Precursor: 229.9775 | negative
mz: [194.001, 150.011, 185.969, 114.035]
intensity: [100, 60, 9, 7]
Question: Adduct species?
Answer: [M+Cl]-
Question: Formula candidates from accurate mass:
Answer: C7H2FN3O3 (+0.4 ppm), C5H4F3N3S (+1.5 ppm), C8H6NO3P (-2.2 ppm), C9H6ClNO2 (-3.1 ppm); 5 CHNOPSFCl formulas within 5 ppm
Question: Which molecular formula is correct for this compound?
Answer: C9H6ClNO2
Question: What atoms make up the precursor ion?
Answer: C9H6Cl2NO2-
Question: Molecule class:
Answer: Indoles and derivatives
Question: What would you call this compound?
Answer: 5-Chloroindole-2-carboxylic acid
Question: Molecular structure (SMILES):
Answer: O=C(O)c1cc2cc(Cl)ccc2[nH]1
Question: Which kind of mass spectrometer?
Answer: Orbitrap ID-X
Question: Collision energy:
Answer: merged NCE 15/20/60
